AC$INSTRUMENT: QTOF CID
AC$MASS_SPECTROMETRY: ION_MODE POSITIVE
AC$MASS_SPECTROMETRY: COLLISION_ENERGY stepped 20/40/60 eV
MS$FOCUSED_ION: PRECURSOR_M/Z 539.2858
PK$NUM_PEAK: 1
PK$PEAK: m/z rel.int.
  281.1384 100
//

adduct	[2M+Na]+
formula	C14H18N4O
precursor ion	C28H36N8NaO2+
fragments	281.1384 C14H18N4NaO+
